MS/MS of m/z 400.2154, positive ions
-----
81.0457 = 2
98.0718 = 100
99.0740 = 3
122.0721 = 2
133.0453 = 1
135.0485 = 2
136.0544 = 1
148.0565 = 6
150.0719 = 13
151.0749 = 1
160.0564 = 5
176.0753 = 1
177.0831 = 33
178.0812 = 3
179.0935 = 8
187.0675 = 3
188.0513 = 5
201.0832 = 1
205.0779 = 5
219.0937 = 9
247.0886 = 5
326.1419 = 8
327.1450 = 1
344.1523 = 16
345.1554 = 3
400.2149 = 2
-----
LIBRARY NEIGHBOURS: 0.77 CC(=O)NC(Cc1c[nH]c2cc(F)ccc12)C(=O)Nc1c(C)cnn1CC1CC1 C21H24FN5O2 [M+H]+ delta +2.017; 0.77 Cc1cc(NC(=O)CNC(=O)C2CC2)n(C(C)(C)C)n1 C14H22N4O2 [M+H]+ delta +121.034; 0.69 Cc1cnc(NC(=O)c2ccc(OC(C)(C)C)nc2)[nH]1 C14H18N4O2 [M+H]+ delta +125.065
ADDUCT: [M+H]+
FORMULA: C21H26FN5O2
NAME: N-(1-tert-butyl-3-methyl-1H-pyrazol-5-yl)-2-acetamido-3-(6-fluoro-1H-indol-3-yl)propanamide
SMILES: CC(=O)NC(Cc1c[nH]c2cc(F)ccc12)C(=O)Nc1cc(C)nn1C(C)(C)C
INSTRUMENT: Bruker timsTOF Pro 2
COLLISION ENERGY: stepped 20/40/60 eV
CCS: 200.3
